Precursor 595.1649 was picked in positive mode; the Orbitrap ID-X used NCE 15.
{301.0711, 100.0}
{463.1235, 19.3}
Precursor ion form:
[M+H]+
Formulas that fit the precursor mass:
C16H29ClF6N8O5S (+0.3 ppm), C27H30O15 (-1.4 ppm), C19H22F4N10O8 (+3.0 ppm), C25H23FN10O5S (+3.1 ppm); 453 CHNOPSFCl formulas within 5 ppm
What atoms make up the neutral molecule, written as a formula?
C27H30O15
What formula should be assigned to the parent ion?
C27H31O15+
List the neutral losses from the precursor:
C5H8O4 (an anhydropentose) to 463.1235
Which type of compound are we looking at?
Isoflavonoids
Assign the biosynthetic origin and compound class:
Shikimates and Phenylpropanoids; Isoflavonoids
Structure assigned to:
Tectorigenin 7-O-xylosylglucoside
What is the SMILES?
COc1c(OC2OC(COC3OCC(O)C(O)C3O)C(O)C(O)C2O)cc2occ(-c3ccc(O)cc3)c(=O)c2c1O
What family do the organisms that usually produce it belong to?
Fabaceae
